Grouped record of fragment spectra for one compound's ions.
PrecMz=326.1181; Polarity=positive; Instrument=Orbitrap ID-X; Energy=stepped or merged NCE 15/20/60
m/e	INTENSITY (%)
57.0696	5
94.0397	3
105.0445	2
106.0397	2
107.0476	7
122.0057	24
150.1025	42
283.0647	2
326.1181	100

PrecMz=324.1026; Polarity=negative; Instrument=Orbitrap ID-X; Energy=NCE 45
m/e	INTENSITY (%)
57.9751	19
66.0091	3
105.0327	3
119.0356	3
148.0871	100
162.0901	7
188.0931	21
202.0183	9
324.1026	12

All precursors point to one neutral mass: 325.1108 from 326.1181 as [M+H]+, 325.1099 from 324.1026 as [M-H]-.
Composition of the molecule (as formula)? C15H15N7S. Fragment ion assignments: from the [M+H]+ precursor, 57.0696 C4H9+. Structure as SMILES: CC(C)Cc1cc(-c2nnc3sc(-c4ccncc4)nn23)n[nH]1.
